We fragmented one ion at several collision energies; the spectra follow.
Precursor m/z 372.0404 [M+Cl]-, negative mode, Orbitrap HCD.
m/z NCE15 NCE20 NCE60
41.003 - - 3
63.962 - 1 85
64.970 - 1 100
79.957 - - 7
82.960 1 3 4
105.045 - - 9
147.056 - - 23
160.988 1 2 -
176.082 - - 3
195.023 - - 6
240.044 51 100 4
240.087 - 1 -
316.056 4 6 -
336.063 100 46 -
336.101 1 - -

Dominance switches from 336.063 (C12H13F3N3O3S-) to 64.970 (HO2S-) across the collision energy range.
Determine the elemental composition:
C12H14F3N3O3S
Proposed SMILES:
Cn1nccc1-c1ccc(CNS(=O)(=O)CCC(F)(F)F)o1
